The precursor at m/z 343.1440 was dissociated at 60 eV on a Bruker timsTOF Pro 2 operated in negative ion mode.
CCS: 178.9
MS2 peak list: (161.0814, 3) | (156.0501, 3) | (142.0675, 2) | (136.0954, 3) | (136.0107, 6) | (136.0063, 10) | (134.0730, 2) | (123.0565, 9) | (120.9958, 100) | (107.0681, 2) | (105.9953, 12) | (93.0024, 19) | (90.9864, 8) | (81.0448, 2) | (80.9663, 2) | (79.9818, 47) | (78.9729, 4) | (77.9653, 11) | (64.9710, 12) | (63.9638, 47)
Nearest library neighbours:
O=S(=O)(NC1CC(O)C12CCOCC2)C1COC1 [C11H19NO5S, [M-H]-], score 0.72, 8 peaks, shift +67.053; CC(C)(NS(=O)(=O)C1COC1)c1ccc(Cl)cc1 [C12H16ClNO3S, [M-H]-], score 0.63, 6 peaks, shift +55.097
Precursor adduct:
[M-H]-
Formula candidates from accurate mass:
C14H24N4O4S (-1.6 ppm), C16H25ClN2O4 (+2.9 ppm), C13H22FN6O2P (-3.8 ppm), C10H17F5N8 (+4.8 ppm), C16H28Cl2F2O (+8.0 ppm); 62 CHNOPSFCl formulas within 10 ppm
Identify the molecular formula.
C14H24N4O4S
Assigned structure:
CCN1CCOC(CNS(=O)(=O)C2COC2)C1c1ccnn1C
